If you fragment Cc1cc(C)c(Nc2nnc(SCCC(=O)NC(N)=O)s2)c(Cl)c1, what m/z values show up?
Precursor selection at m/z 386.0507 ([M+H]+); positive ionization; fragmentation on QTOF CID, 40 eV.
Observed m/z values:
| m/z | rel. int. | ion |
|---|---|---|
| 72.046 | 4 | C3H6NO+ |
| 115.051 | 3 | C4H7N2O2+ |
| 154.042 | 5 | C8H9ClN+ |
| 155.050 | 3 |  |
| 178.056 | 4 |  |
| 179.038 | 3 |  |
| 179.064 | 18 |  |
| 180.046 | 11 |  |
| 181.053 | 5 |  |
| 199.010 | 4 |  |
| 236.032 | 4 | C10H10N3S2+ |
| 272.009 | 100 | C10H11ClN3S2+ |
Collision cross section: 187.0
